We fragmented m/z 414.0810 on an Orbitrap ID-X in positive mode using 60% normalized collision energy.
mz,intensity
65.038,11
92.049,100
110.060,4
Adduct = [M+H]+
Neutral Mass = 413.0739
Formula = C20H20BrN3O2
Smiles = COc1cc(CNCc2ccccn2)cc(Br)c1OCc1cccnc1
Name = N-[3-bromo-5-methoxy-4-(3-pyridinylmethoxy)benzyl]-N-(2-pyridinylmethyl)amine
